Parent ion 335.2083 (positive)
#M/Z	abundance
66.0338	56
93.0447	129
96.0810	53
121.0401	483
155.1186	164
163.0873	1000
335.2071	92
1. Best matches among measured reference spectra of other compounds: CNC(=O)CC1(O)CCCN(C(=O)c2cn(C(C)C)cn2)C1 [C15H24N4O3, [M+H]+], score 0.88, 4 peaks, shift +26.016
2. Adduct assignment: [M+H]+
3. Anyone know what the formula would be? C17H26N4O3
4. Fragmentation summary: 163.0873 C9H11N2O+; 155.1186 C8H15N2O+; 121.0401 C6H5N2O+
5. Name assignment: 2-(3-hydroxy-1-{6-[(propan-2-yl)amino]pyridine-3-carbonyl}piperidin-3-yl)-N-methylacetamide
6. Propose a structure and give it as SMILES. CNC(=O)CC1(O)CCCN(C(=O)c2ccc(NC(C)C)nc2)C1
7. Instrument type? Bruker timsTOF Pro 2
8. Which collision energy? stepped 20/40/60 eV
9. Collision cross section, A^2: 182.3
